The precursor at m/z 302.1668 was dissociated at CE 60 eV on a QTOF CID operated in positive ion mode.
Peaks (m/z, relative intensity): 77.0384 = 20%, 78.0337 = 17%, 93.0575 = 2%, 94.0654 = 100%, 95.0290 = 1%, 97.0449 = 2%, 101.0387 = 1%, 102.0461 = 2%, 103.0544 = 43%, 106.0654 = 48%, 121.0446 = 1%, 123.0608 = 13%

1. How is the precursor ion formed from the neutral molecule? [M+H]+
2. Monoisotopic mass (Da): 301.1590
3. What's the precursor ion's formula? C17H21FN3O+
4. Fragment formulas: 106.0654 C7H8N+; 103.0544 C8H7+; 94.0654 C6H8N+; 78.0337 C5H4N+; 77.0384 C6H5+
5. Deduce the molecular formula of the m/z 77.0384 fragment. C6H5+
6. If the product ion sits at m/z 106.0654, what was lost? C10H13FN2O
7. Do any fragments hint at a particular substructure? 77.0384 = phenyl
8. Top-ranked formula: C17H20FN3O
9. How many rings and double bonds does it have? 9
10. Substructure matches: urea, benzene ring, pyridine, aryl fluoride
11. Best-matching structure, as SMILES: CC(NC(=O)N(C)CCc1ccccn1)c1ccc(F)cc1
